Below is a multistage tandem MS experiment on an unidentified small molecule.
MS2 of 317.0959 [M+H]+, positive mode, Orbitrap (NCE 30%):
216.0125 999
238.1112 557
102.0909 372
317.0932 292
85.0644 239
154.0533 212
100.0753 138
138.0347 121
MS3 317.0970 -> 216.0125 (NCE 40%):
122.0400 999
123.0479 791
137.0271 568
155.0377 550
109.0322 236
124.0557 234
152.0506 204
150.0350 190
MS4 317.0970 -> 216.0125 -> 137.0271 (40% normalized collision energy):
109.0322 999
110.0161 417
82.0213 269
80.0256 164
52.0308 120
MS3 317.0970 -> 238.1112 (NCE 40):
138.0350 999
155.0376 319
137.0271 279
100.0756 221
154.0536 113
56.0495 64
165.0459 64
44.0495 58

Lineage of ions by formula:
C13H18FN2O4S+ -(C5H11NO)-> C8H7FNO3S+ -(CH3O2S)-> C7H4FNO+
C13H18FN2O4S+ -(CH3O2S)-> C12H15FN2O2+
FORMULA	C13H17FN2O4S
SMILES	CS(=O)(=O)Nc1ccc(F)cc1C(=O)NC1CCOCC1
